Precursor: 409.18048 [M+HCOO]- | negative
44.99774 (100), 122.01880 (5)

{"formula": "C19H28N2O3S", "fragments": "44.99774 CHO2-", "rdbe": "7", "smiles": "C1CC(CNC(=O)Cc2ccc(SC(C)C)cc2)CCN1C(=O)OC", "instrument": "Orbitrap ID-X", "collision_energy": "NCE 15/20/60 merged"}
